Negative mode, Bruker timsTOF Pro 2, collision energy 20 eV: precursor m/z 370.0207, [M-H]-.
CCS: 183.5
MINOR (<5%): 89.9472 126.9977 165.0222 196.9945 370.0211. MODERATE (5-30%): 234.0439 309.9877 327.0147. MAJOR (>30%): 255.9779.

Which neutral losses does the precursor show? CHNO (isocyanic acid) to 327.0147
Write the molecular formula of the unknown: C13H14ClN5O2S2
Enter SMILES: Cc1ccc(Nc2nnc(SCCC(=O)NC(N)=O)s2)cc1Cl
